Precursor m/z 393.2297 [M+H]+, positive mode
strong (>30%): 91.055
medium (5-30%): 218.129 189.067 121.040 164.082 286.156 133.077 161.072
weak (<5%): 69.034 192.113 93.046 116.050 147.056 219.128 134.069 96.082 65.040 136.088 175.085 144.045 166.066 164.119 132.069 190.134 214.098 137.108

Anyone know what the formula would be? C23H28N4O2
Q: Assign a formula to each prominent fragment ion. 286.156 C16H20N3O2+, 218.129 C12H16N3O+, 189.067 C10H9N2O2+, 164.082 C8H10N3O+, 161.072 C9H9N2O+, 133.077 C8H9N2+, 121.040 C6H5N2O+, 91.055 C7H7+
Unsaturation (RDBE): 12
Structure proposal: CC1(C)CN(C(=O)c2ccnc(NC(=O)C3CC3)c2)CCN1Cc1ccccc1
Compound: N-[4-(4-benzyl-3,3-dimethylpiperazine-1-carbonyl)pyridin-2-yl]cyclopropanecarboxamide
MS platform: Bruker timsTOF Pro 2
Collision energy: 60 eV
Collision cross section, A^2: 199.2
